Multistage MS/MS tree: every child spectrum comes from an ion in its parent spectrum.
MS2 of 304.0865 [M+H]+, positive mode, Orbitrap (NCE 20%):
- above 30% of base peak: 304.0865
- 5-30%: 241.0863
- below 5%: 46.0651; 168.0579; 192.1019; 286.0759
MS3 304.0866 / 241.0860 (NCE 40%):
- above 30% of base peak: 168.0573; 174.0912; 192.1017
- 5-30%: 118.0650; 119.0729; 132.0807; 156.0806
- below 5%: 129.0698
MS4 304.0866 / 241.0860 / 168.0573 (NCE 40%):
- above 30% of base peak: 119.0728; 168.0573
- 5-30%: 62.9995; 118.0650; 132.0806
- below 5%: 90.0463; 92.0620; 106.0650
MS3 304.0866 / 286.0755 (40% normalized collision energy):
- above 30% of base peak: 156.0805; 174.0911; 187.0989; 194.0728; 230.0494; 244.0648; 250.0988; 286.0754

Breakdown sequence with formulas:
C14H20Cl2NO2+, minus C2H4Cl gives C12H16ClNO2+, minus C3H5O2 gives C9H11ClN+
C14H20Cl2NO2+, minus H2O gives C14H18Cl2NO+
FORMULA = C14H19Cl2NO2
CLASS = Organonitrogen compounds / Nitrogen mustard compounds
NAME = chlorambucil
SMILES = O=C(O)CCCc1ccc(N(CCCl)CCCl)cc1
